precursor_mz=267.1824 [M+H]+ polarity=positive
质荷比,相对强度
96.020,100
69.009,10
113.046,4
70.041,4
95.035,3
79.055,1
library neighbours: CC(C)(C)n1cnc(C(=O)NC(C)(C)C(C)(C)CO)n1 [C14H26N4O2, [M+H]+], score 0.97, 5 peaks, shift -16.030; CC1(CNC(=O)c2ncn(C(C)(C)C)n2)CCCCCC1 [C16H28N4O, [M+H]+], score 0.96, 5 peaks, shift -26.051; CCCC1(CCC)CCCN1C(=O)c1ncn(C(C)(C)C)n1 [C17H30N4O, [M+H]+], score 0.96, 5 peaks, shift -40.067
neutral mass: 266.1743
formula: C13H22N4O2
precursor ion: C13H23N4O2+
fragments: 113.046 C3H5N4O+; 96.020 C3H2N3O+; 70.041 C2H4N3+
smiles: CC1(NC(=O)c2ncn(C(C)(C)C)n2)CCCOC1
instrument: Bruker timsTOF Pro 2
collision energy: 60 eV
ccs: 166.3
